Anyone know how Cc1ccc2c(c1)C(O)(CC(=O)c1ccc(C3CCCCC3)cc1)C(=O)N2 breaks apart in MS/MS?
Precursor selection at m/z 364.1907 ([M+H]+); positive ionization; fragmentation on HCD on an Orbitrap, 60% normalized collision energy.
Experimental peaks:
{"peaks": {"67.0539": [2, "C5H7+"], "81.0696": [3, "C6H9+"], "91.0539": [25, "C7H7+"], "105.0332": [8, "C7H5O+"], "105.0696": [5, "C8H9+"], "117.0696": [8, "C9H9+"], "131.0853": [5, "C10H11+"], "187.1117": [100, "C13H15O+"]}}
